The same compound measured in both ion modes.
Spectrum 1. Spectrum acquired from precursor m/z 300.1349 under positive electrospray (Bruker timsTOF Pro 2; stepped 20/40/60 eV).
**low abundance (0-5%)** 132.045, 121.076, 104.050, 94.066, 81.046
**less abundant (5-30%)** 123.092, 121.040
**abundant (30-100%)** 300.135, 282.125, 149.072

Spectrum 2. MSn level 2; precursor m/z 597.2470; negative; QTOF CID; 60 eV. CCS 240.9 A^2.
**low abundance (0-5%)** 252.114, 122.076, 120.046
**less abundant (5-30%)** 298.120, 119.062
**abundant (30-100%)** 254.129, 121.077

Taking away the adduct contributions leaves 299.1276 from 300.1349 as [M+H]+, 299.1271 from 597.2470 as [2M-H]-.
What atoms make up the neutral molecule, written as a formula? C16H17N3O3
Which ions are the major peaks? from the [2M-H]- precursor, 298.120 C16H16N3O3-, 254.129 C15H16N3O-, 252.114 C15H14N3O-, 121.077 C7H9N2-, 119.062 C7H7N2-
2D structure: Cc1ccc(NC(=O)c2cnn3c2CCCC3)cc1C(=O)O
